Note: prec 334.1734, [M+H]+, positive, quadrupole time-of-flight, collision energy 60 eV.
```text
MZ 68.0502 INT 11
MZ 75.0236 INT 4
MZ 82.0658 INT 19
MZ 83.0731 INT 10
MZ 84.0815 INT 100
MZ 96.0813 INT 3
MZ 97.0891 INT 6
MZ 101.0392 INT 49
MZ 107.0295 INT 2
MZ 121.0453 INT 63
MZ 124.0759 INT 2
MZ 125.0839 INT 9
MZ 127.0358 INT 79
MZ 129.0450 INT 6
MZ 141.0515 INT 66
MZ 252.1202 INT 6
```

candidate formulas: C9H24FN5O7 (+0.4 ppm), C18H21F2N3O (+2.6 ppm), C12H23N5O6 (+3.9 ppm), C21H20FN3 (+6.0 ppm), C11H26F2N3O4P (+9.7 ppm); 32 CHNOPSFCl formulas within 10 ppm
formula: C18H21F2N3O
smiles: C1CCC(Cn2ccnc2C)N1C(=O)CCc1cc(F)ccc1F
name: 3-(2,5-difluorophenyl)-1-{2-[(2-methyl-1H-imidazol-1-yl)methyl]pyrrolidin-1-yl}propan-1-one
